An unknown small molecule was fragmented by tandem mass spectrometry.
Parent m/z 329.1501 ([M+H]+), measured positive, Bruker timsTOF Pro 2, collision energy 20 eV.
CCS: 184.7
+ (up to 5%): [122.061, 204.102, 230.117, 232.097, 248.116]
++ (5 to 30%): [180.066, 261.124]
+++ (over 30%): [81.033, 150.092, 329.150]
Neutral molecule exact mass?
328.1423
The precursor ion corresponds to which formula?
C18H21N2O4+
Peak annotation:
261.124 C14H17N2O3+; 180.066 C9H10NO3+; 150.092 C9H12NO+; 81.033 C5H5O+
Fragment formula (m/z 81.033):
C5H5O+
To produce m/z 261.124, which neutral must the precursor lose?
C4H4O
State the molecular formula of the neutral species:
C18H20N2O4
Degree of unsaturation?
10
Moieties:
amide; lactam; benzene ring; furan
State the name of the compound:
1-(4-ethoxyphenyl)-N-[(furan-2-yl)methyl]-5-oxopyrrolidine-3-carboxamide
Annotated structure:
N(Cc1ccco1)C(=O)C1CC(=O)N(c2ccc(OCC)cc2)C1
